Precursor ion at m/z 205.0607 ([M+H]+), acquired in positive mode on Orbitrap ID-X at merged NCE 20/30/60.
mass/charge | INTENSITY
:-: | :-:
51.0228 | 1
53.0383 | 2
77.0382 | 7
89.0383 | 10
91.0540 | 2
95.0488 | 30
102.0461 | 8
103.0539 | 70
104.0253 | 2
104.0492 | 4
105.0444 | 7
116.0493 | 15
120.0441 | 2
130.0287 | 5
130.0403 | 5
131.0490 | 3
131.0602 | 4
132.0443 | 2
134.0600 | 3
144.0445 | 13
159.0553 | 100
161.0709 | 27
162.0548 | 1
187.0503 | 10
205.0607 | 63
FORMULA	C10H8N2O3
GROUPS	carboxylic acid; benzene ring
SMILES	c1cccc2c(CC(=O)O)n[nH]c(=O)c12
